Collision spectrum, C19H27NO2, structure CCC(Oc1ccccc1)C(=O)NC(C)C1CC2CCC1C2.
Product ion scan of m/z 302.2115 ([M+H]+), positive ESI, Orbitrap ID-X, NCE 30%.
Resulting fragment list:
• picco 67.054 int. 0.139
• picco 81.070 int. 0.582
• picco 86.060 int. 0.034
• picco 107.049 int. 0.034
• picco 123.117 int. 0.411
• picco 135.080 int. 1.000
• picco 180.102 int. 0.132
• picco 302.212 int. 0.056
